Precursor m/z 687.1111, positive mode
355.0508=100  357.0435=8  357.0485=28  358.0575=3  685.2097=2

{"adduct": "[2M+Na]+", "formula": "C13H17ClN2O4S", "instrument": "Bruker timsTOF Pro 2", "collision_energy": "20 eV", "ccs": "240.3"}
